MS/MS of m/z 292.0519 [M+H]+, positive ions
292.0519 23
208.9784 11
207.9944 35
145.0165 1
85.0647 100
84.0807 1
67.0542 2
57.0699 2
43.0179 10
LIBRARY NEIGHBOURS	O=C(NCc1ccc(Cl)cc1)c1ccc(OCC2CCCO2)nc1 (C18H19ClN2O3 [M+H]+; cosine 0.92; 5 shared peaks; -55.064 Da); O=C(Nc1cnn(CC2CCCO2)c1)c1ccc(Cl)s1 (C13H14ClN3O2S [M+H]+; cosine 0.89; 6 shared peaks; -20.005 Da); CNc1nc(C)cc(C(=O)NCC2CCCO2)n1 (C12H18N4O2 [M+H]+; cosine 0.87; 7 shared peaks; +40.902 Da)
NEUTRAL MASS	291.0444
CANDIDATE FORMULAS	C10H14ClN3O3S (+0.6 ppm), C17H10NO2P (-1.0 ppm), C9H6FN9S (-1.6 ppm), C8H16ClFNO5P (+2.6 ppm), C11H7ClFN7 (+3.7 ppm); 25 CHNOPSFCl formulas within 5 ppm
FORMULA	C10H14ClN3O3S
FRAGMENTS	207.9944 C5H7ClN3O2S+, 85.0647 C5H9O+, 43.0179 C2H3O+
SMILES	CC1(NS(=O)(=O)c2cc(Cl)cnc2N)CCOC1
INSTRUMENT	Orbitrap ID-X
COLLISION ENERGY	NCE 20%
